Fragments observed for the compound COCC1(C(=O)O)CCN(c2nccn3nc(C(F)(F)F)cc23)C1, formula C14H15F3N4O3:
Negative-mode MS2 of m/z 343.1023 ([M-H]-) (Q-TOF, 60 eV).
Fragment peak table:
**intense** 160.013
**moderate** 91.030	112.000	161.024	201.039 [C7H4F3N4-]
**faint** 136.030	143.036 [C7H3N4-]	154.021	183.068 [C10H7N4-]	186.028 [C7H3F3N3-]	197.083 [C11H9N4-]
Collision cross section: 178.3
